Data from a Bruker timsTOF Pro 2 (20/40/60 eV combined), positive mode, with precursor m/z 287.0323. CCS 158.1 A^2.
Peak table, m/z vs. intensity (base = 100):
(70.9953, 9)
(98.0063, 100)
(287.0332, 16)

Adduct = [M+H]+
Candidate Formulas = C11H8F6S (-0.2 ppm), C7H8F2N2O8 (+0.5 ppm), C19H7FS (-0.8 ppm), C11H11FN2O2S2 (+1.5 ppm), C11H12ClN2O3P (-8.3 ppm); 60 CHNOPSFCl formulas within 10 ppm
Formula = C11H11FN2O2S2
Precursor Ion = C11H12FN2O2S2+
Fragments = 98.0063 C4H4NS+
Smiles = c1(F)ccc(S(=O)(=O)N(C)Cc2cscn2)cc1
